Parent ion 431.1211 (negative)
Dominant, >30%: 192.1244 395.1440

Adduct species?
[M+Cl]-
Molecular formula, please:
C17H19F3N6O2
Formula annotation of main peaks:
395.1440 C17H18F3N6O2-
What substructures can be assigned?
tertiary amine; urea; benzene ring; piperazine; pyrimidine; trifluoromethyl
Structure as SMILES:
CN1CCN(c2cc(NC(=O)Nc3ccc(OC(F)(F)F)cc3)ncn2)CC1
MS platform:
Orbitrap ID-X
Energy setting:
NCE 20
